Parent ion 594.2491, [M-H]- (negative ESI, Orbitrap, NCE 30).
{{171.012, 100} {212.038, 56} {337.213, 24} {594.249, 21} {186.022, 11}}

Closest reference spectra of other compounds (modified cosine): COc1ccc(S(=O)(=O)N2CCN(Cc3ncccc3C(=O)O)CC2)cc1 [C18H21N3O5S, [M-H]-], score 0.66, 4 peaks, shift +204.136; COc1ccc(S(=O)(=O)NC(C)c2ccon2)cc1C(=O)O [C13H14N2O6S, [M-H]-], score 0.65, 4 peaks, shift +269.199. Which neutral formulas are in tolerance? C23H39ClF5N5O5 (+0.7 ppm), C29H37N7O5S (-2.2 ppm), C32H45Cl2FNO2P (+2.5 ppm), C25H46Cl2F3N3O3S (-4.2 ppm); 230 CHNOPSFCl formulas within 5 ppm. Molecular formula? C29H37N7O5S. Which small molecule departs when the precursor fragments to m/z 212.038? C20H26N6O2. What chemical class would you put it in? Organoheterocyclic compounds / Diazanaphthalenes. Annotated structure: COc1ccc(S(=O)(=O)NC(CNc2nc(C)nc(N3CCC(c4ccc5c(n4)NCCC5)CC3)c2C)C(=O)O)cc1.
